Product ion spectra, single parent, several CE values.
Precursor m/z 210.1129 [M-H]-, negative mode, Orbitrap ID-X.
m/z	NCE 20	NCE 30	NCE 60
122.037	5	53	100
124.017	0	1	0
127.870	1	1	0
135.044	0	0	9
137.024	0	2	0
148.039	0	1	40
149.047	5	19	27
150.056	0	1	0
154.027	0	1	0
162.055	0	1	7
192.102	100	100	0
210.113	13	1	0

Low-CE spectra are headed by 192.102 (C11H14NO2-); high-CE spectra are headed by 122.037 (C7H6O2-).
Question: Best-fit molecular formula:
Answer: C11H17NO3
Question: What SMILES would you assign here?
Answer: Oc1cc(C(O)CNC(C)C)ccc1O
Question: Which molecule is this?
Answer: Isoproterenol
